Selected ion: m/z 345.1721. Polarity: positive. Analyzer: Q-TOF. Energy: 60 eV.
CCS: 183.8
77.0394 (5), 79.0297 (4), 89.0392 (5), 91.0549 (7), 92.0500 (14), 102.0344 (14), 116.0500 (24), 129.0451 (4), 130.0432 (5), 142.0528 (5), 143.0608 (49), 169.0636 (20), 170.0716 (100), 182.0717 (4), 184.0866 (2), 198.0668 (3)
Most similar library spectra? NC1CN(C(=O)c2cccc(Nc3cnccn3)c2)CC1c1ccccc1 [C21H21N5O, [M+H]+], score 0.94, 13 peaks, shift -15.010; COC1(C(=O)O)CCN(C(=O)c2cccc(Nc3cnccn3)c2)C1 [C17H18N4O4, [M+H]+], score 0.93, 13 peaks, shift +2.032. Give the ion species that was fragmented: [M+H]+. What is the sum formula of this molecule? C21H20N4O. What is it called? N-[3-(3-methyl-2-phenylazetidine-1-carbonyl)phenyl]pyrazin-2-amine. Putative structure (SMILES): n1ccnc(Nc2cccc(C(=O)N3CC(C)C3c3ccccc3)c2)c1.
